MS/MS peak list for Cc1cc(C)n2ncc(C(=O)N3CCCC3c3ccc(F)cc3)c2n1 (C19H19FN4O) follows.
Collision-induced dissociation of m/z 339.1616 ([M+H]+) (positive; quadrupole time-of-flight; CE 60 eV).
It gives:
78.0339 10 C5H4N+
92.0497 5
105.0448 4
107.0610 3
119.0608 13
131.0480 3
146.0719 27
174.0670 100 C9H8N3O+
Collision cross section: 177.9
